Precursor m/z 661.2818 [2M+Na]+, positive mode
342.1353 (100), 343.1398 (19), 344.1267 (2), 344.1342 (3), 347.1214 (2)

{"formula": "C15H21N5OS", "precursor_ion": "C30H42N10NaO2S2+", "instrument": "Bruker timsTOF Pro 2", "collision_energy": "40 eV", "ccs": "252.1"}
